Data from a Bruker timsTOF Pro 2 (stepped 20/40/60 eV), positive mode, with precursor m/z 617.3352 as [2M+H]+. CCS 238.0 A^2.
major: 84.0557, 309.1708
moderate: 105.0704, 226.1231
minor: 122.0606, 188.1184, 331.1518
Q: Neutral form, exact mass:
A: 308.1637
Q: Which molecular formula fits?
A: C18H20N4O
Q: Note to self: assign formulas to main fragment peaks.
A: 309.1708 C18H21N4O+; 226.1231 C15H16NO+; 105.0704 C8H9+; 84.0557 C3H6N3+
Q: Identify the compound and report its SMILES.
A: c1nnc(CNc2cccc(OCc3ccccc3C)c2)n1C
Q: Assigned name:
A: N-[(4-methyl-4H-1,2,4-triazol-3-yl)methyl]-3-[(2-methylphenyl)methoxy]aniline
